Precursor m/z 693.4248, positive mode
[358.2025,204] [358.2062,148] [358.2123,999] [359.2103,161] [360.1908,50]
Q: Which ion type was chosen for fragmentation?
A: [2M+Na]+
Q: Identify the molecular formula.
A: C16H28F3N3O
Q: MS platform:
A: Bruker timsTOF Pro 2
Q: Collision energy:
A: 40 eV
Q: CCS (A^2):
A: 250.9
